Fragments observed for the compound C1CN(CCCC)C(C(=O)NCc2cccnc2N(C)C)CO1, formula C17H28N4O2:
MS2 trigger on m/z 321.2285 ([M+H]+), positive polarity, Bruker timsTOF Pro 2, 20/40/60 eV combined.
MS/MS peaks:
intense, above 30% of base peak: 92.0498; 135.0922; 142.1231; 321.2288
moderate, 5-30%: 86.0604; 100.0759; 123.0920; 199.1444
faint, below 5%: 65.0391; 94.0654; 112.1125
CCS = 178.1
